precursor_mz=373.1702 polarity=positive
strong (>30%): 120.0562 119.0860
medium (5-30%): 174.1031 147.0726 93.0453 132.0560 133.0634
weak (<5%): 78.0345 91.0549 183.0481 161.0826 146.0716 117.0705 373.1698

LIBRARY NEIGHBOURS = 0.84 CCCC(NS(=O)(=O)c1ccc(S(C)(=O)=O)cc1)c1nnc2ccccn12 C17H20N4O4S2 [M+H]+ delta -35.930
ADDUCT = [M+H]+
FORMULA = C19H24N4O2S
PRECURSOR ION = C19H25N4O2S+
FRAGMENTS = 174.1031 C10H12N3+, 132.0560 C7H6N3+, 120.0562 C6H6N3+, 119.0860 C9H11+
GROUPS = sulfonamide, benzene ring, pyridine
SMILES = CCCC(NS(=O)(=O)c1c(C)cc(C)cc1C)c1nnc2ccccn12
INSTRUMENT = Bruker timsTOF Pro 2
COLLISION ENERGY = 40 eV
CCS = 188.8
